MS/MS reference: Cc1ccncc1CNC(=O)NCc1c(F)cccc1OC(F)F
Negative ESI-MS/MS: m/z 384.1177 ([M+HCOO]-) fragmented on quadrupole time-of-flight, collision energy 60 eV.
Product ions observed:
111.024[399];120.045[25];124.033[171];140.051[1000]
Ion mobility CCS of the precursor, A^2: 182.4
